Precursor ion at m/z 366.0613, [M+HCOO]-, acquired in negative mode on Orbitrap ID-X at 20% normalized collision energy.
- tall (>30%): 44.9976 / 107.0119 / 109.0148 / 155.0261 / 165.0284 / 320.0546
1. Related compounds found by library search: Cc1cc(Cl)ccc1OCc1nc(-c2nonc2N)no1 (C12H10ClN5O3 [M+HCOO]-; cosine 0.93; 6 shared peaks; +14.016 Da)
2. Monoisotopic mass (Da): 321.0629
3. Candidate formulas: C13H12ClN5O3 (+0.7 ppm), C11H14ClF2N5S (+1.4 ppm), C11H16F5NS2 (-4.2 ppm), C19H15NS2 (-4.7 ppm), C8H21Cl2N5S2 (+4.8 ppm); 39 CHNOPSFCl formulas within 5 ppm
4. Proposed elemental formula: C13H12ClN5O3
5. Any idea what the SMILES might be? Cc1cc(OCc2nc(-c3nonc3N)no2)cc(C)c1Cl
